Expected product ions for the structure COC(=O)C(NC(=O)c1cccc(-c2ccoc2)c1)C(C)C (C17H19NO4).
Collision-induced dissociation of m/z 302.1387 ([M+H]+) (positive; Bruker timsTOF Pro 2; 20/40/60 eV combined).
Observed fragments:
large (> 30 %): m/z 171.0447 [C11H7O2+]; 115.0547 [C9H7+]
medium (5–30 %): m/z 143.0495 [C10H7O+]; 242.1182 [C15H16NO2+]
small (≤ 5 %): m/z 89.0386 [C7H5+]
Ion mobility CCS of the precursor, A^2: 172.2
